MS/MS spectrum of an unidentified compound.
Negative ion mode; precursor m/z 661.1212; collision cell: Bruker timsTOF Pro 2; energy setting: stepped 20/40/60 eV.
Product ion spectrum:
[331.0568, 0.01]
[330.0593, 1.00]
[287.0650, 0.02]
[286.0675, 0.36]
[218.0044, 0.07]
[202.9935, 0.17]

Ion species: [2M-H]-. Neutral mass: 331.0645. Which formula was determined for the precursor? C28H35Cl2N2O8S2-. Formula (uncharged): C14H18ClNO4S. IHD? 6. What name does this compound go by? 1-(4-chloro-2,5-dimethylbenzenesulfonyl)piperidine-4-carboxylic acid. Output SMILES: Cc1cc(S(=O)(=O)N2CCC(C(=O)O)CC2)c(C)cc1Cl.
